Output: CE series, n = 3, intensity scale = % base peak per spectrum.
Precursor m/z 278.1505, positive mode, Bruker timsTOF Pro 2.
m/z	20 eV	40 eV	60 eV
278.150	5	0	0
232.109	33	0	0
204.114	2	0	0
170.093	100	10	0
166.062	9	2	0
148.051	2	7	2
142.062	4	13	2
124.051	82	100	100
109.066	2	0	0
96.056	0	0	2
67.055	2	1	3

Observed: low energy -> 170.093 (C7H12N3O2+) base peak; high energy -> 124.051 (C5H6N3O+) base peak.
adduct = [M+H]+
formula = C14H19N3O3
smiles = C(=O)(OCC)c1cn(C)nc1NC(=O)CC1C=CCC1
